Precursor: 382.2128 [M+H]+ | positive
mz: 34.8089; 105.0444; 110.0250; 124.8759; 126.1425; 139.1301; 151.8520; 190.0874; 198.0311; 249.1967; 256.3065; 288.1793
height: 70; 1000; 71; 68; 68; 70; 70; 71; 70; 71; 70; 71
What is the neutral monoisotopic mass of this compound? 381.2052. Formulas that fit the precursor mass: C22H27N3O3 (+0.7 ppm), C15H33ClN5O2P (-1.4 ppm), C18H23N9O (+7.8 ppm); 50 CHNOPSFCl formulas within 10 ppm. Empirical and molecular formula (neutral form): C22H27N3O3. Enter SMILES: O=C(NCc1ccc(CN2CCC(O)CC2)cc1)NC1COc2ccccc21. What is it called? 3-(2,3-dihydro-1-benzofuran-3-yl)-1-({4-[(4-hydroxypiperidin-1-yl)methyl]phenyl}methyl)urea. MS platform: Bruker timsTOF Pro 2. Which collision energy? 20/40/60 eV combined. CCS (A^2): 210.7.
